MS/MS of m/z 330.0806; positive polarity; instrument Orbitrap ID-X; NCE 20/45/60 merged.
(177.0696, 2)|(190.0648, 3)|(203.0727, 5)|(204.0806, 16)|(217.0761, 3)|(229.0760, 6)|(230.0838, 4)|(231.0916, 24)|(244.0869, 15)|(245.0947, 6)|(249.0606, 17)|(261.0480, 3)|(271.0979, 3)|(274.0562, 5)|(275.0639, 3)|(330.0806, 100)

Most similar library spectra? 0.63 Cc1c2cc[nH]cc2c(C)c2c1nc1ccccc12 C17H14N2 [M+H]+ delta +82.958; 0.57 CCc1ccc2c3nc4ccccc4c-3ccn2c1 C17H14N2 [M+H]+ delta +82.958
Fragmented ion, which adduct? [M+H]+
Candidate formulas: C11H21Cl2N3O2S (+0.5 ppm), C18H11N5S (-0.6 ppm), C10H15N7O2S2 (+1.4 ppm), C7H11ClF3N9O (+1.8 ppm), C8H17FN5O4PS (+3.1 ppm); 35 CHNOPSFCl formulas within 5 ppm
So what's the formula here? C18H11N5S
Report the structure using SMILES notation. c1ccc(-c2cc(-c3nn4cnnc4s3)c3ccccc3n2)cc1
Can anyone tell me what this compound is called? 2-phenyl-4-[1,2,4]triazolo[3,4-b][1,3,4]thiadiazol-6-ylquinoline
